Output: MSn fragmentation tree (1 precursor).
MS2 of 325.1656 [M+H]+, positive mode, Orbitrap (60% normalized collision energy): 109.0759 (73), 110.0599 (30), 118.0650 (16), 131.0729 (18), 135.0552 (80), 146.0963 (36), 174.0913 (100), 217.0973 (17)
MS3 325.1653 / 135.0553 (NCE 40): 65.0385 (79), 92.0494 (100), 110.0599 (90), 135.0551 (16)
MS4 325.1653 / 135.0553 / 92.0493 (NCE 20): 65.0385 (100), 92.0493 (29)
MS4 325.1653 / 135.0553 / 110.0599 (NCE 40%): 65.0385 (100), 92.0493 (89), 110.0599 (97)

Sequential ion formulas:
C18H21N4O2+, minus C11H14N2O gives C7H7N2O+, minus CHNO gives C6H6N+
What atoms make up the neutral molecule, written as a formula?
C18H20N4O2
Translate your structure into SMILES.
Cc1ccc(N2CC(NC(=O)Nc3cccc(C)n3)CC2=O)cc1
